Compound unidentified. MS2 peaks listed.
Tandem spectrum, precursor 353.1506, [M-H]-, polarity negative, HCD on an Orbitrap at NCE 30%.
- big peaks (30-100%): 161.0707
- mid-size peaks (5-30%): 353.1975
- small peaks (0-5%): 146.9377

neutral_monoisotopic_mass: 354.1580
Elemental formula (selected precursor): C20H21N2O4-
Deduce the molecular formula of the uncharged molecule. C20H22N2O4
Rings/DBs: 11
Contained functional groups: amide, lactam, methoxy, benzene ring
Deduced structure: COc1cccc(CCC(=O)NC2Cc3ccccc3NC2=O)c1OC
